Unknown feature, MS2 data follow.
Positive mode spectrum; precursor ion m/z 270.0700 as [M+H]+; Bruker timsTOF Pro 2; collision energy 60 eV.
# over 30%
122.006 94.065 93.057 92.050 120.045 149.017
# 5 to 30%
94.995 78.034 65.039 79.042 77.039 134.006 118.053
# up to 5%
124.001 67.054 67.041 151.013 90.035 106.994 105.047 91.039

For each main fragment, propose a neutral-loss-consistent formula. 94.065 C6H8N+, 93.057 C6H7N+, 92.050 C6H6N+
How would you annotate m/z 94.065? C6H8N+
Which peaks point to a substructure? 77.039 = phenyl
Formula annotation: C14H11N3OS
Structure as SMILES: c1cc(CC(=O)Nc2ccc3sncc3c2)ccn1
